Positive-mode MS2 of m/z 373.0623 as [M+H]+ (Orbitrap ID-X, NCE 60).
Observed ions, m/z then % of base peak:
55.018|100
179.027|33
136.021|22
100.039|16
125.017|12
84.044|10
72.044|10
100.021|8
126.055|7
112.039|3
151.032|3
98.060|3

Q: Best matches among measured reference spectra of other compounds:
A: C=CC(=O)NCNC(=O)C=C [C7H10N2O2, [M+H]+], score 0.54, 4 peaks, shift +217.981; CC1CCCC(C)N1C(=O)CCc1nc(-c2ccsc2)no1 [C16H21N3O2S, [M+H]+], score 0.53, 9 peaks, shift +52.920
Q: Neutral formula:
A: C13H16N4O5S2
Q: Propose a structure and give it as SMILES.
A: O=S(C)(=O)NC(=O)CCNC(=O)CCc1nc(-c2ccsc2)no1
